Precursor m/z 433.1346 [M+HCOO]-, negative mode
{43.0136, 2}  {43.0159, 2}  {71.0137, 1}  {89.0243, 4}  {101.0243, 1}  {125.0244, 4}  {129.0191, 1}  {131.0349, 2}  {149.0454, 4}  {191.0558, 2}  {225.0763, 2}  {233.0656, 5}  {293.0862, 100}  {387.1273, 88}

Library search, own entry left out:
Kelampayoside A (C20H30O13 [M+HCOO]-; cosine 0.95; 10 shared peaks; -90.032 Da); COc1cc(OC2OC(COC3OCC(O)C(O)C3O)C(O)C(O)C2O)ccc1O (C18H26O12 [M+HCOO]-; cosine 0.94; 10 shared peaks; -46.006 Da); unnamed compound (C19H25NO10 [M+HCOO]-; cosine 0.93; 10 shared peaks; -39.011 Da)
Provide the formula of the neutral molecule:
C17H24O10
Rings/DBs:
6
Which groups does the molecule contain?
alcohol; glycoside; benzene ring
Can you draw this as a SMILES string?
C1(O)(CO)COC(OCC2OC(Oc3ccccc3)C(O)C(O)C2O)C1O
Instrument:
Orbitrap ID-X
Energy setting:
NCE 15
